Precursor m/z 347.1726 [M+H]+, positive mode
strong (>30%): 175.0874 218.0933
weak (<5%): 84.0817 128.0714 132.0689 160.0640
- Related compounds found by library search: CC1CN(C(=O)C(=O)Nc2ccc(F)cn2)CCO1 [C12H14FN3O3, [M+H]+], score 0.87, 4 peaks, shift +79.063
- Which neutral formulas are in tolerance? C17H22N4O4 (+3.5 ppm), C15H19FN8O (-3.6 ppm), C10H19FN10O3 (+8.0 ppm); 54 CHNOPSFCl formulas within 10 ppm
- Assigned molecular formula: C17H22N4O4
- Assign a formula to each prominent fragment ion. 218.0933 C11H12N3O2+; 175.0874 C10H11N2O+; 160.0640 C9H8N2O+
- Diagnostic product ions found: 84.0817 = tetrahydropyridinium (piperidine type)
- Can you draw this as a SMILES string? O(C)c1ccc2c(c1)nc(CNC(=O)N1CCCC(C(=O)O)C1)n2C
- Give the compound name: 1-{[(5-methoxy-1-methyl-1H-1,3-benzodiazol-2-yl)methyl]carbamoyl}piperidine-3-carboxylic acid
- MS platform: Bruker timsTOF Pro 2
- Which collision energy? 40 eV
- CCS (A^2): 181.9
